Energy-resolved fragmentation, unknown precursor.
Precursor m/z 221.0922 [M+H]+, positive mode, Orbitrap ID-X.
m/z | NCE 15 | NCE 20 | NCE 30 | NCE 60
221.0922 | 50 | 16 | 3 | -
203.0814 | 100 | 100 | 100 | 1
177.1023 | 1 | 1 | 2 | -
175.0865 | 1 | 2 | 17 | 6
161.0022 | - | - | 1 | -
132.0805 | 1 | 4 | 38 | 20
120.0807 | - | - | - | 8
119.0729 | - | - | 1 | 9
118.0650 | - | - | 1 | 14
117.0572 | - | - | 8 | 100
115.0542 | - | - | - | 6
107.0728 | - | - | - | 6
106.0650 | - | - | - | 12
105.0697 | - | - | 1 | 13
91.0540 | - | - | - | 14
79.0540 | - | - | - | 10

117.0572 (C8H7N+) becomes the base peak at high energy, while 203.0814 (C11H11N2O2+) holds that role at low energy.
Question: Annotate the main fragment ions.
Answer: 203.0814 C11H11N2O2+; 175.0865 C10H11N2O+; 132.0805 C9H10N+; 118.0650 C8H8N+; 117.0572 C8H7N+; 106.0650 C7H8N+; 91.0540 C7H7+; 79.0540 C6H7+
Question: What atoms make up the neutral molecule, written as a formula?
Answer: C11H12N2O3
Question: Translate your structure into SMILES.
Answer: Cc1c(C(=O)O)cccc1N1CCNC1=O
